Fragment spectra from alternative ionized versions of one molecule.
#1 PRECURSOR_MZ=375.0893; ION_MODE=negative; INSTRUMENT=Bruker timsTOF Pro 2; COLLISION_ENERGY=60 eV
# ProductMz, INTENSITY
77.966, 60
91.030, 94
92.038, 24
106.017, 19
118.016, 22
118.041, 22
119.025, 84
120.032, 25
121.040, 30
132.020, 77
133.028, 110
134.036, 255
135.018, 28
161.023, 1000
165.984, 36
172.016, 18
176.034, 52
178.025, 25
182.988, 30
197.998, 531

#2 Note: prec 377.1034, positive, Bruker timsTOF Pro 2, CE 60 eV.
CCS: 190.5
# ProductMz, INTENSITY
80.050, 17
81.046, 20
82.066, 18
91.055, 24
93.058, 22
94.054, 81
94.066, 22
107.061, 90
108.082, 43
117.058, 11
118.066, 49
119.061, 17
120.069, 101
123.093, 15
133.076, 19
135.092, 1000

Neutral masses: 376.0966 from 375.0893 as [M-H]-, 376.0961 from 377.1034 as [M+H]+.
Question: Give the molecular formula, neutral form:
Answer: C15H16N6O4S
Question: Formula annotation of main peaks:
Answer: from the [M-H]- precursor, 197.998 C6H4N3O3S-; 134.036 C6H4N3O-; 132.020 C6H2N3O-; 91.030 C5H3N2-; 77.966 NO2S-
Question: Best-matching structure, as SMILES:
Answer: N(Cc1cn2c(n1)CCCC2)S(=O)(=O)c1cnc2[nH]c(=O)[nH]c(=O)c2c1
